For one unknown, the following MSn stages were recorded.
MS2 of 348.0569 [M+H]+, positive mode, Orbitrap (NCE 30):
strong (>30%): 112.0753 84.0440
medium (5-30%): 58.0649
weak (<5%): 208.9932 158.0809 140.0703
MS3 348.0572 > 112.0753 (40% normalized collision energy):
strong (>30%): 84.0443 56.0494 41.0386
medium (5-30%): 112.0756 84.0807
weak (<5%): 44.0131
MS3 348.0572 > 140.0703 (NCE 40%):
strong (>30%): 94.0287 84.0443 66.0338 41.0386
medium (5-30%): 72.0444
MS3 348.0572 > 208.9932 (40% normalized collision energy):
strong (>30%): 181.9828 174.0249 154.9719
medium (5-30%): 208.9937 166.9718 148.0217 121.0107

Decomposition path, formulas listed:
C16H15ClN3O2S+ -(C10H5ClN2OS)-> C6H10NO+
C16H15ClN3O2S+ -(C7H9NO2)-> C9H6ClN2S+
FORMULA: C16H14ClN3O2S
SMILES: CCN1CC(c2nc(-c3sc4ccccc4c3Cl)no2)CC1=O
